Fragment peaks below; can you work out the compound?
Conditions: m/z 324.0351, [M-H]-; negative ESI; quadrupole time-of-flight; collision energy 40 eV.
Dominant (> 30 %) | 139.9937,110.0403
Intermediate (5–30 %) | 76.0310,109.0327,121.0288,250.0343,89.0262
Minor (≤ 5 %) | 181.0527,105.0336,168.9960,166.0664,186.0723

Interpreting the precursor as [M-H]- gives M = 324.0351 + 1.0073, i.e. 325.0424 Da.
formula_candidates=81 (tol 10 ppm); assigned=C14H12FNO5S; error=+1.1 ppm; rdbe=9
Formulas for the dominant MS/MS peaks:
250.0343 C12H9FNO2S-, loss of C2H2O3
168.9960 C7H5O3S-, loss of C7H6FNO2
139.9937 C6H4O2S-, loss of C8H7FNO3
121.0288 C7H5O2-, loss of C7H6FNO3S
110.0403 C6H5FN-, loss of C8H6O5S
105.0336 C7H5O-, loss of C7H6FNO4S
76.0310 C6H4-, loss of C8H7FNO5S
Fragment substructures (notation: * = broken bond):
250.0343 *c1ccc(S(=O)(=O)Nc2ccccc2F)cc1*
168.9960 *c1cc(S(*)(=O)=O)ccc1OC
121.0288 *c1ccc(*)c(C(=O)O)c1
110.0403 *Nc1ccccc1F
The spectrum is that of 5-[(2-fluorophenyl)sulfamoyl]-2-methoxybenzoic acid, C14H12FNO5S, SMILES COc1ccc(S(=O)(=O)Nc2ccccc2F)cc1C(=O)O.
